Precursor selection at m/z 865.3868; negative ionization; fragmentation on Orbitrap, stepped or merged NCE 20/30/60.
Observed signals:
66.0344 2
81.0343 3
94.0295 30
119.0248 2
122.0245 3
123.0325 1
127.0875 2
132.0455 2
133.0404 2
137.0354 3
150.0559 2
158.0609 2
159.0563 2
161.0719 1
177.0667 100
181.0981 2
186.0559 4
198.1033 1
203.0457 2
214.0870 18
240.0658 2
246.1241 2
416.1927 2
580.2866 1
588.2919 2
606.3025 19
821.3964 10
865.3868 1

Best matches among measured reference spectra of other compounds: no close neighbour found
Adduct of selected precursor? [M-H]-
State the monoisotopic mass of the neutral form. 866.3963
Formula: C45H54N8O10
Major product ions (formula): 821.3964 C44H53N8O8-, 94.0295 C5H4NO-
Number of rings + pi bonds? 23
Chemotaxonomic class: Depsipeptides
Proposed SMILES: CCC1NC(=O)C(NC(=O)c2ncccc2O)C(C)OC(=O)C(c2ccccc2)NC(=O)C2CC(=O)CCN2C(=O)C(Cc2ccc(N(C)C)cc2)N(C)C(=O)C2CCCN2C1=O
Identify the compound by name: Pristinamycin IA
